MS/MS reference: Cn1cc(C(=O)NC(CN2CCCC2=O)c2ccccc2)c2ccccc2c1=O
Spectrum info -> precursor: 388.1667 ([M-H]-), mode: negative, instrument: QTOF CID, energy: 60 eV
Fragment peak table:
84.046 100 C4H6NO-
101.040 50 C8H5-
104.050 2 C7H6N-
130.067 63 C9H8N-
131.035 4
144.048 2
157.052 10 C10H7NO-
158.060 29 C10H8NO-
200.071 46 C12H10NO2-
270.078 4 C18H10N2O-
273.065 40 C17H9N2O2-
285.101 2 C19H13N2O-
